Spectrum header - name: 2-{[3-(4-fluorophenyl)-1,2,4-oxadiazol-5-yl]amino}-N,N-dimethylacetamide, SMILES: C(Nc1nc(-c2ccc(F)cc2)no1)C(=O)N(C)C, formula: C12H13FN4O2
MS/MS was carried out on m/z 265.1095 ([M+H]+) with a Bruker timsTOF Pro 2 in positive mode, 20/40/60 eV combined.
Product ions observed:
72.0458 / 10; 74.0163 / 3; 75.0244 / 5; 83.0308 / 3; 86.0611 / 11; 95.0303 / 21; 101.0718 / 4; 129.0665 / 100; 135.0361 / 12; 137.0519 / 26; 163.0308 / 30; 192.0570 / 2
CCS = 159.3
